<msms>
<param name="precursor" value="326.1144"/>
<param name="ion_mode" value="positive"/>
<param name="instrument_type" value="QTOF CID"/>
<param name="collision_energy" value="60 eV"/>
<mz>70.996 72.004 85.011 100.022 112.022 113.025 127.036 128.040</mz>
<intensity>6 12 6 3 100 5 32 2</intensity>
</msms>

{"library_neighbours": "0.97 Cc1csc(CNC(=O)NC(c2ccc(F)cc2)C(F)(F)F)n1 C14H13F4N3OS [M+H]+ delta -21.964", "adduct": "[M+H]+", "formula": "C15H17F2N3OS", "smiles": "c1(CNC(=O)NC(C)Cc2c(F)cccc2F)nc(C)cs1"}
